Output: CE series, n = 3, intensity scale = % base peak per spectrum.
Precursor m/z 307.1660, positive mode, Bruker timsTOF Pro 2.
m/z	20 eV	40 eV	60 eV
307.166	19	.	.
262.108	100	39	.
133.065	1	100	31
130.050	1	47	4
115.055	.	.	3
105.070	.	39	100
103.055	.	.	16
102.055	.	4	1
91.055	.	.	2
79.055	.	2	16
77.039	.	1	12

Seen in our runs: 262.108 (C14H16NO4+) tops the low-energy scan, 105.070 (C8H9+) tops the high-energy scan.
- Which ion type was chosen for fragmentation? [M+H]+
- Peak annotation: 262.108 C14H16NO4+; 133.065 C9H9O+; 130.050 C5H8NO3+; 105.070 C8H9+; 103.055 C8H7+; 79.055 C6H7+; 77.039 C6H5+
- Formula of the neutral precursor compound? C16H22N2O4
- Resolved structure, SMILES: CN(C)CCN(CC(=O)O)C(=O)C1CCOc2ccccc21
